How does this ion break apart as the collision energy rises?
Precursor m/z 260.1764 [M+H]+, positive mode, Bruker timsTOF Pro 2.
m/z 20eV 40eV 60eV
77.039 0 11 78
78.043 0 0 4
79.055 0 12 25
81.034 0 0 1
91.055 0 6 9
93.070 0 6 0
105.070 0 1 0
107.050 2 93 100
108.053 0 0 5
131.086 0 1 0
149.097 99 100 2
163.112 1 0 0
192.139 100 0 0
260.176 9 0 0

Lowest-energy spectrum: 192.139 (C12H18NO+) on top. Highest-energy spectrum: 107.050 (C7H7O+) on top.
FRAGMENTS	192.139 C12H18NO+, 149.097 C10H13O+, 107.050 C7H7O+, 79.055 C6H7+, 77.039 C6H5+
FORMULA	C15H21N3O
SMILES	CCCOc1cccc(CNCCn2ccnc2)c1
NAME	[2-(1H-imidazol-1-yl)ethyl][(3-propoxyphenyl)methyl]amine
